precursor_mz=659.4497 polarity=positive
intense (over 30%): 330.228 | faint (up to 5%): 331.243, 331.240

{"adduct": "[2M+H]+", "formula": "C18H27N5O", "precursor_ion": "C36H55N10O2+", "instrument": "Bruker timsTOF Pro 2", "collision_energy": "20 eV"}
